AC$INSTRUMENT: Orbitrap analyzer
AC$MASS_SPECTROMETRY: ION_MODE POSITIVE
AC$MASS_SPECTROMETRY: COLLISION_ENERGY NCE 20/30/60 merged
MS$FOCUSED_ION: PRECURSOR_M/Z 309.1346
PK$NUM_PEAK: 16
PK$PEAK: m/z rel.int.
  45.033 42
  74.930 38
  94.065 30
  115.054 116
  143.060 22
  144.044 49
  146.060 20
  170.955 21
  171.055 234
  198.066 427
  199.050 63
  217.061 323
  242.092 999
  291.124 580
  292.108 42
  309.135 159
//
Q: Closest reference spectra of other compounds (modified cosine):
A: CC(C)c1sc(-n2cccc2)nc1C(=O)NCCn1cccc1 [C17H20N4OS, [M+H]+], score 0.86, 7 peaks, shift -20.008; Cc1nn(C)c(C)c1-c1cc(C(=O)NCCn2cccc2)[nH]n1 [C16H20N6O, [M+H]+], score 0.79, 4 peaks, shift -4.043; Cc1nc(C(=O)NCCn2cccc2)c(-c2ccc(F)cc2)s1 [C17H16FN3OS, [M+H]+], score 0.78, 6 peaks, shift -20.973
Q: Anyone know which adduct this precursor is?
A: [M+H]+
Q: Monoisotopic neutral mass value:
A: 308.1273
Q: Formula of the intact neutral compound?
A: C17H16N4O2
Q: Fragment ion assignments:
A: 291.124 C17H15N4O+, 242.092 C13H12N3O2+, 199.050 C11H7N2O2+, 198.066 C11H8N3O+, 171.055 C10H7N2O+
Q: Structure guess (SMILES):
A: O=C(NCCn1cccc1)c1[nH]nc2c1COc1ccccc1-2
